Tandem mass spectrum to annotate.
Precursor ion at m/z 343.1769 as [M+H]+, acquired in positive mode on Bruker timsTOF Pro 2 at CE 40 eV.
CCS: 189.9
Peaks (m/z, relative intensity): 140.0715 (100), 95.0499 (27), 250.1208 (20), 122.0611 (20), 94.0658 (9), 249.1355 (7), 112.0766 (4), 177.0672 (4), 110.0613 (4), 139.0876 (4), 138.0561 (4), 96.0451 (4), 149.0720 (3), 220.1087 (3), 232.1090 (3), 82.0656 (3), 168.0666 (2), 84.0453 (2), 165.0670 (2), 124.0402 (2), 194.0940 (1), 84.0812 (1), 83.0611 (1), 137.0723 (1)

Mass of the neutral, [M+H]+ basis: 343.1769 - 1.0073 = 342.1696 Da
There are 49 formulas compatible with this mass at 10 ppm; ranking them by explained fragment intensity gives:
C11H22N10OS -0.7 ppm, 100%
C18H22N4O3 +1.3 ppm, 100%
C15H23FN4O4 -2.1 ppm, 100%
Tied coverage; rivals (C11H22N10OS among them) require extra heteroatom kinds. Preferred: C18H22N4O3, +1.3 ppm, RDBE 10.
Peak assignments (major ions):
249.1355 C12H17N4O2+, loss of C6H6O
177.0672 C9H9N2O2+, loss of C9H14N2O
122.0611 C7H8NO+, loss of C11H15N3O2
112.0766 C6H10NO+, loss of C12H13N3O2
110.0613 C6H8NO+, loss of C12H15N3O2
95.0499 C6H7O+, loss of C12H16N4O2
94.0658 C6H8N+, loss of C12H15N3O3
What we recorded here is 1-[1-(2-cyclobutylideneacetyl)azetidin-3-yl]-4-(3-cyclopropyl-1,2,4-oxadiazol-5-yl)pyrrolidin-2-one, with formula C18H22N4O3 and SMILES O=C(C=C1CCC1)N1CC(N2CC(c3nc(C4CC4)no3)CC2=O)C1.
